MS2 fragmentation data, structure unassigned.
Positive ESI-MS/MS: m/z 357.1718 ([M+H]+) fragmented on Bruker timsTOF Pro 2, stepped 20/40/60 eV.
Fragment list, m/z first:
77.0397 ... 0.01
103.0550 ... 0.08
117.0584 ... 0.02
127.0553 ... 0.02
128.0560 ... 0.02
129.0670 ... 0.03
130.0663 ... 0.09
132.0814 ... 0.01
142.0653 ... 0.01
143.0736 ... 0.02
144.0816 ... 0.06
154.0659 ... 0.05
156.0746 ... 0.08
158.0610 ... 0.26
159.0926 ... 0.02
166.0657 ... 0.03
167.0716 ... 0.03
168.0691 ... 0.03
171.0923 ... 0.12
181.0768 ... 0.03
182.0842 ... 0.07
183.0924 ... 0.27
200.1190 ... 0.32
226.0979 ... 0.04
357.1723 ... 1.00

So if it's [M+H]+, the molecule itself is 357.1718 - 1.0073 = 356.1645 Da.
My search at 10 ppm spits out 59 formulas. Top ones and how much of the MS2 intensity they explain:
C9H19F3N10O2 +0.2 ppm, 87%
C19H21FN4O2 -0.9 ppm, 92%
C22H20N4O +2.3 ppm, 91%
C12H18F2N10O +3.4 ppm, 93%
C9H22F2N10OS -6.1 ppm, 88%
Rather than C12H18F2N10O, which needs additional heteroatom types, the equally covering C22H20N4O is selected (+2.3 ppm, RDBE 15).
Subformula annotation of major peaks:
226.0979 C13H12N3O+, loss of C9H9N
200.1190 C12H14N3+, loss of C10H7NO
183.0924 C12H11N2+, loss of C10H10N2O
182.0842 C12H10N2+, loss of C10H11N2O
171.0923 C11H11N2+, loss of C11H10N2O
168.0691 C11H8N2+, loss of C11H13N2O
158.0610 C10H8NO+, loss of C12H13N3
154.0659 C11H8N+, loss of C11H13N3O
130.0663 C9H8N+, loss of C13H13N3O
Fragments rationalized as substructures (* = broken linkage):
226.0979 *C(=O)N1CCc2c(cnn2-c2ccccc2)C1
200.1190 *N1CCc2c(cnn2-c2ccccc2)C1
183.0924 *CCc1c(C*)cnn1-c1ccccc1
182.0842 *CCc1c(C*)cnn1-c1ccccc1
Note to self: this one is Cc1ccc2cc(C(=O)N3CCc4c(cnn4-c4ccccc4)C3)[nH]c2c1, C22H20N4O.
